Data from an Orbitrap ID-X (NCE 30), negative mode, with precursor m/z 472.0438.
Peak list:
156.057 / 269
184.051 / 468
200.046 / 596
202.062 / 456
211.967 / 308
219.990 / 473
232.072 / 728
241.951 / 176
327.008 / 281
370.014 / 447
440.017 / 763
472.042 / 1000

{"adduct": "[M-H]-", "candidate_formulas": "C20H16Cl2F3N3O3 (-2.1 ppm), C17H16ClF4NO8 (+2.2 ppm), C12H21ClF4N5O2PS2 (+2.5 ppm), C18H16N7O3PS2 (+3.6 ppm); 199 CHNOPSFCl formulas within 5 ppm", "formula": "C20H16Cl2F3N3O3", "rdbe": "12", "class": "Benzene and substituted derivatives / Benzoic acids and derivatives", "smiles": "CON=CNC(=O)c1ccc(C2=NOC(c3cc(Cl)cc(Cl)c3)(C(F)(F)F)C2)cc1C", "name": "Fluxametamide"}
